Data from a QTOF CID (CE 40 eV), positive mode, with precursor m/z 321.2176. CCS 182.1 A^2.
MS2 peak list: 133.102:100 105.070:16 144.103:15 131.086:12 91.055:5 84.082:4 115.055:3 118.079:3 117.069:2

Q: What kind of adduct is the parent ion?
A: [M+H]+
Q: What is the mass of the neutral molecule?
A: 320.2100
Q: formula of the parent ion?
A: C18H29N2O3+
Q: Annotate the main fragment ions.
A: 144.103 C7H14NO2+, 133.102 C10H13+, 131.086 C10H11+, 105.070 C8H9+, 91.055 C7H7+, 84.082 C5H10N+
Q: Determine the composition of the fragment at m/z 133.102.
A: C10H13+
Q: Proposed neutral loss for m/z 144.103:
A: C11H15NO
Q: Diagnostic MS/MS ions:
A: 91.055 = benzyl/tropylium
Q: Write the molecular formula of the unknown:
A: C18H28N2O3
Q: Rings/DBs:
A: 6
Q: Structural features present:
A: amide, methoxy, benzene ring
Q: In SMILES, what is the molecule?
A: COCC(=O)NC(C(=O)NC(C)c1cc(C)ccc1C)C(C)C
